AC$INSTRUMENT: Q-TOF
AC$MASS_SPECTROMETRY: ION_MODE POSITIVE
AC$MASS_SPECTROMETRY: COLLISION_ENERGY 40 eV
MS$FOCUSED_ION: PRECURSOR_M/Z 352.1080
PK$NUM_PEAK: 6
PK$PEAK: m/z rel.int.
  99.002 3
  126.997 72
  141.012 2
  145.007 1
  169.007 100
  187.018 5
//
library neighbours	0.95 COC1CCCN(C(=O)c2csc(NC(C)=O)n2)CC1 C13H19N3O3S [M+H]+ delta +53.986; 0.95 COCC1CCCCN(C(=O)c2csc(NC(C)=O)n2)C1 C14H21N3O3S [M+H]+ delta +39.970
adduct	[M+H]+
candidate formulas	C14H17N5O4S (+1.7 ppm), C12H19F2N5OS2 (+2.3 ppm), C21H18ClNO2 (-5.4 ppm), C14H22FNO4S2 (+9.4 ppm), C10H21Cl2F2N5O2 (-9.4 ppm); 95 CHNOPSFCl formulas within 10 ppm
formula	C14H17N5O4S
fragments	169.007 C6H5N2O2S+; 126.997 C4H3N2OS+
groups	amide, methoxy, pyrrolidine, thiazole
name	N-{4-[(2R,4S)-4-methoxy-2-(3-methyl-1,2,4-oxadiazol-5-yl)pyrrolidine-1-carbonyl]-1,3-thiazol-2-yl}acetamide
smiles	COC1CC(c2nc(C)no2)N(C(=O)c2csc(NC(C)=O)n2)C1
